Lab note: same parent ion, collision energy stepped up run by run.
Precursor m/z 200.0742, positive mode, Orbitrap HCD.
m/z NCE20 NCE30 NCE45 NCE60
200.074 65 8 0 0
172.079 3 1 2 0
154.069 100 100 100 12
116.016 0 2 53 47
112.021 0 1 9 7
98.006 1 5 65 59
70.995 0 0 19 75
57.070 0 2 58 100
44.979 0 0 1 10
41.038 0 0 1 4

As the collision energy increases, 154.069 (C8H12NS+) gives way to 57.070 (C4H9+) as the dominant ion.
Name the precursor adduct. [M+H]+. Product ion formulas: 154.069 C8H12NS+, 116.016 C4H6NOS+, 98.006 C4H4NS+, 57.070 C4H9+. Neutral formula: C9H13NO2S. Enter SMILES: CC(C)(C)c1nc(CC(=O)O)cs1.
